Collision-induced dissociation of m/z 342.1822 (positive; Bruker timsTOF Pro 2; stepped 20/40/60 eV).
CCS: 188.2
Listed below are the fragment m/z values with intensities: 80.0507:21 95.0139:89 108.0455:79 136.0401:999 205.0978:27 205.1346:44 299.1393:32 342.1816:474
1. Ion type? [M+H]+
2. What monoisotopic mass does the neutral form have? 341.1739
3. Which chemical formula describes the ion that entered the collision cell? C19H24N3O3+
4. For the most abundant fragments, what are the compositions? 299.1393 C17H19N2O3+, 205.1346 C12H17N2O+, 136.0401 C7H6NO2+, 108.0455 C6H6NO+
5. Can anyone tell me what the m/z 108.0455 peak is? C6H6NO+
6. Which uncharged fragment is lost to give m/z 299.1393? C2H5N
7. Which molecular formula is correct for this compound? C19H23N3O3
8. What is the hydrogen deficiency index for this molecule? 10
9. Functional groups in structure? amide; aniline nitrogen; benzene ring; pyridine; piperazine
10. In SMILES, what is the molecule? n1(C)cc(C(=O)N2CCN(c3ccccc3OCC)CC2)ccc1=O
